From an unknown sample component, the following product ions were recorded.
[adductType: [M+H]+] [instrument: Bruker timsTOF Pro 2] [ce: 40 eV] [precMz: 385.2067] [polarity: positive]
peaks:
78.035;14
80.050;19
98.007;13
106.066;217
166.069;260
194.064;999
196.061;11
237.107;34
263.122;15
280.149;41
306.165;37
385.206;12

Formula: C21H28N4OS
Smiles: Cc1nc(C2CCCC2)sc1C(=O)N1CCN(C(C)c2ccccn2)CC1
